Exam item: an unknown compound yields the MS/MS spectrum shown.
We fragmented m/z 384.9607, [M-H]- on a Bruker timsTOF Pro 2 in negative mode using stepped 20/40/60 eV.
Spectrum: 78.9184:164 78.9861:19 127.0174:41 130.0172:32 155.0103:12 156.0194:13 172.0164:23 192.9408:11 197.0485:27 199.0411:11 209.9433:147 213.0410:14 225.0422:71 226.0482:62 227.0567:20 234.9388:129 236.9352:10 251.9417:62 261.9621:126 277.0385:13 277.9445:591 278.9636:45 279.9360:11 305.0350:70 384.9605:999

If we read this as [M-H]-, the neutral should be 384.9607 + 1.0073 = 385.9680 Da.
The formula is C12H11BrN4O4S (-1.2 ppm, RDBE 9).
Diagnostic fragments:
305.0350 C12H9N4O4S-, loss of hydrogen bromide (BrH)
225.0422 C11H5N4O2-, loss of CH5BrO2S
209.9433 C7H3BrN2O-, loss of C5H7N2O3S
78.9184 Br-, loss of C12H10N4O4S; bromide
Annotated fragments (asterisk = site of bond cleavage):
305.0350 *c1cc(-c2nc(CCS(C)(=O)=O)no2)c2[nH]c(=O)[nH]c2c1
225.0422 *CCc1noc(-c2cc(*)cc3[nH]c(=O)[nH]c23)n1
209.9433 *c1cc(Br)cc2[nH]c(=O)[nH]c12
Here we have 6-bromo-4-[3-(2-methanesulfonylethyl)-1,2,4-oxadiazol-5-yl]-2,3-dihydro-1H-1,3-benzodiazol-2-one, C12H11BrN4O4S, whose SMILES is CS(=O)(=O)CCc1noc(-c2cc(Br)cc3[nH]c(=O)[nH]c23)n1.
